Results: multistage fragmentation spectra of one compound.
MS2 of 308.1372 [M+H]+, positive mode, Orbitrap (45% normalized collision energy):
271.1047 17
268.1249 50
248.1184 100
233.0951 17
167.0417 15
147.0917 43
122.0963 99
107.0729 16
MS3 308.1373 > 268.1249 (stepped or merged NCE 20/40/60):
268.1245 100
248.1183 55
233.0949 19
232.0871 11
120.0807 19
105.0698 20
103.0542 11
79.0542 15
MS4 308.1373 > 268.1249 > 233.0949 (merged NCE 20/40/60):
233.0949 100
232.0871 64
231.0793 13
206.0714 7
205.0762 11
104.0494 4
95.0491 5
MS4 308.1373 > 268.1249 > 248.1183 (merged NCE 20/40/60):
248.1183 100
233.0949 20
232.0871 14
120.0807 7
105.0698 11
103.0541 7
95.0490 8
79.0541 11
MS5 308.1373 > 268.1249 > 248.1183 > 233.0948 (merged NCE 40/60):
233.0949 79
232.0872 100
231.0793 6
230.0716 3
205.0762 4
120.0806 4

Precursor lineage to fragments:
C16H17F3N3+ -(F2H2)-> C16H15FN3+ -(CH4F)-> C15H11N3+
C16H17F3N3+ -(F2H2)-> C16H15FN3+ -(FH)-> C16H14N3+ -(CH3)-> C15H11N3+
Q: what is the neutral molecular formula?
C16H16F3N3
Compound:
1A-116
Connectivity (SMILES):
Cc1cc(C)cc(NC(N)=Nc2ccccc2C(F)(F)F)c1
